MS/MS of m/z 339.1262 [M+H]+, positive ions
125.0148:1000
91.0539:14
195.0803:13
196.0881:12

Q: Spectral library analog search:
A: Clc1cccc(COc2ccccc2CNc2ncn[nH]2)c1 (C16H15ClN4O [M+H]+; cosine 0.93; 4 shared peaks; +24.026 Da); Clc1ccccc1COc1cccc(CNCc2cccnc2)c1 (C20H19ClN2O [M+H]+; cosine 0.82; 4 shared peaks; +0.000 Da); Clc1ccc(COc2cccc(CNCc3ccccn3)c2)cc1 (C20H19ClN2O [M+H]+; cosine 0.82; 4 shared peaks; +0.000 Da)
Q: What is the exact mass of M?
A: 338.1186
Q: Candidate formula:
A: C20H19ClN2O
Q: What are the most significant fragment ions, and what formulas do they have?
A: 125.0148 C7H6Cl+
Q: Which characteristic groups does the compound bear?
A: secondary amine, benzene ring, pyridine, aryl chloride
Q: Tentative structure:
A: Clc1ccccc1COc1ccccc1CNCc1ccncc1
Q: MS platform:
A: Orbitrap ID-X
Q: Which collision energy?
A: NCE 60
